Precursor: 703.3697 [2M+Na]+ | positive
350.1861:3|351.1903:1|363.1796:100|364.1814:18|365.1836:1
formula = C19H24N4O2
precursor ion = C38H48N8NaO4+
instrument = Bruker timsTOF Pro 2
collision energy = 20 eV
ccs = 265.1
